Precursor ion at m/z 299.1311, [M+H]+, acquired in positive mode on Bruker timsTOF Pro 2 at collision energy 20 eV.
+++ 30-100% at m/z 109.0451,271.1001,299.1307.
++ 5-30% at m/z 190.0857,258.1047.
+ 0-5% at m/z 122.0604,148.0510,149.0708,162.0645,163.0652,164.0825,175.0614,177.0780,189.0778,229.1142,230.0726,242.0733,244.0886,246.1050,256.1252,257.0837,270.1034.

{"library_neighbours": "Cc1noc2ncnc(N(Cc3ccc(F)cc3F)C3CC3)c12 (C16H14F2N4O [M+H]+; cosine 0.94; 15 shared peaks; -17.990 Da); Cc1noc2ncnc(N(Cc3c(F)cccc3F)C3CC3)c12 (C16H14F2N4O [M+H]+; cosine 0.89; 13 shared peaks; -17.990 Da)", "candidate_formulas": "C18H19ClN2 (+0.5 ppm), C16H15FN4O (+2.8 ppm), C19H14N4 (+6.6 ppm); 32 CHNOPSFCl formulas within 10 ppm", "formula": "C16H15FN4O", "fragments": "271.1001 C14H12FN4O+, 190.0857 C9H10N4O+, 109.0451 C7H6F+", "diagnostic_ions": "109.0451 = fluorobenzyl", "smiles": "Cc1noc2ncnc(N(Cc3ccccc3F)C3CC3)c12"}
